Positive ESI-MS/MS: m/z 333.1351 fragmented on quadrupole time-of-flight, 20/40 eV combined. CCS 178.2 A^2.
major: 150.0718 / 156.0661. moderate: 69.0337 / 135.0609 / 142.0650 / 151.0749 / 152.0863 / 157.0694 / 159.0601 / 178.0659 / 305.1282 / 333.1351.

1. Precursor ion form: [M+H]+
2. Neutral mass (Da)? 332.1285
3. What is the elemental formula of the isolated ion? C16H18FN4O3+
4. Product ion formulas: 178.0659 C10H9FNO+; 150.0718 C9H9FN+; 142.0650 C10H8N+; 135.0609 C9H8F+; 69.0337 C4H5O+
5. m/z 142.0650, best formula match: C10H8N+
6. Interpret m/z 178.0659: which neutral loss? C6H9N3O2
7. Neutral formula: C16H17FN4O3
8. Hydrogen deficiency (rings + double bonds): 10
9. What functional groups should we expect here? amide; alcohol; benzene ring; aryl fluoride
10. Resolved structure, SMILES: c1(C(=O)N2CCc3cc(F)ccc3C2)cn(C2COCC2O)nn1
